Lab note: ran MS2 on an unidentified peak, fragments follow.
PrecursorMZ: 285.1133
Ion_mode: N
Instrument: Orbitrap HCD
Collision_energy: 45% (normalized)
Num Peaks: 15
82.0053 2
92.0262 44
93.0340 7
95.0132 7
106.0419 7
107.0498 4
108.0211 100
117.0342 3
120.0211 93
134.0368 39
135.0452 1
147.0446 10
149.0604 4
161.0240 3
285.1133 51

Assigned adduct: [M-H]-. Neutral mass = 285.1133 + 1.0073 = 286.1206 Da.
For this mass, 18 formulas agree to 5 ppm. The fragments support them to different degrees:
C17H18O4 +0.2 ppm, 100%
C10H18N6O2S -2.2 ppm, 100%
C12H19ClN4O2 +3.2 ppm, 100%
Tied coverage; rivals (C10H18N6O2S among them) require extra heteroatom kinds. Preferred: C17H18O4, +0.2 ppm, RDBE 9.
Main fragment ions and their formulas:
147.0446 C9H7O2-, loss of C8H10O2
134.0368 C8H6O2-, loss of C9H11O2
120.0211 C7H4O2-, loss of C10H13O2
106.0419 C7H6O-, loss of C10H11O3
92.0262 C6H4O-, loss of C11H13O3
Final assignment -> Cochinchinenin A, C17H18O4, c1cc(O)ccc1C(=O)CCc1c(OC)cccc1OC
Which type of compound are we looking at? Phenylpropanoids and polyketides / Linear 1,3-diarylpropanoids
